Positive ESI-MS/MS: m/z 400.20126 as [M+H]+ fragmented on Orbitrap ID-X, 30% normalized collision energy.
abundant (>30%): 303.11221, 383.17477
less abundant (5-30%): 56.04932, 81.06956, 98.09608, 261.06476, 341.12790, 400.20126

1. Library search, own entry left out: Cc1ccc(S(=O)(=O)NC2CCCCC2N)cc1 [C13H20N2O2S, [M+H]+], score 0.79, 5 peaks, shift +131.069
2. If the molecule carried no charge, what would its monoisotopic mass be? 399.1938
3. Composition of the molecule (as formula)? C20H26ClN7
4. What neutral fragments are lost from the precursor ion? H3N (ammonia) to 383.17477
5. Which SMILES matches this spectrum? CC(C)n1cnc2c(Nc3cccc(Cl)c3)nc(NC3CCCCC3N)nc21
